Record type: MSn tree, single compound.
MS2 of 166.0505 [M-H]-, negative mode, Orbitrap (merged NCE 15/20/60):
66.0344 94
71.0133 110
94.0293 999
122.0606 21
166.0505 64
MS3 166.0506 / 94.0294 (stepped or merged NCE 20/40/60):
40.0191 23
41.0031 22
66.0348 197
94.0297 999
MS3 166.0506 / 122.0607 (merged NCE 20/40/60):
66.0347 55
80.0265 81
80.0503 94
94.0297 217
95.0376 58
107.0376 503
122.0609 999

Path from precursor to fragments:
C8H8NO3-, minus C3H4O2 gives C5H4NO-
C8H8NO3-, minus CO2 gives C7H8NO-
{"formula": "C8H9NO3", "smiles": "CC(Oc1cccnc1)C(=O)O"}
